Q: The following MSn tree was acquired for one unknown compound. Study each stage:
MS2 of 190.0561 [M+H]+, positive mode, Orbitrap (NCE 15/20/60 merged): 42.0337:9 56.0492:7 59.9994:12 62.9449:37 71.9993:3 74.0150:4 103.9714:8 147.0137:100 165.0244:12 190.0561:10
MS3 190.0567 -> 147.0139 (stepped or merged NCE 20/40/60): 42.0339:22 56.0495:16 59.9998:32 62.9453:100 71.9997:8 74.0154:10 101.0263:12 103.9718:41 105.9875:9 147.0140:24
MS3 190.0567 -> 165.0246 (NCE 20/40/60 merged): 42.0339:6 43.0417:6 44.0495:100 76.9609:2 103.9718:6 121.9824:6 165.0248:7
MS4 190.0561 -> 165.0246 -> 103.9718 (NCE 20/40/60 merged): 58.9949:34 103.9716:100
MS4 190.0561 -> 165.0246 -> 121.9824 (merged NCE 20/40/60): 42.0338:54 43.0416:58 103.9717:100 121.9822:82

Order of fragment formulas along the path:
C6H13N3PS+ -(C2H5N)-> C4H8N2PS+
- Give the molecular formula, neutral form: C6H12N3PS
- Structural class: Organic acids and derivatives > Organic thiophosphoric acids and derivatives
- Suggested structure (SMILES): S=P(N1CC1)(N1CC1)N1CC1
- Annotated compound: thiotepa
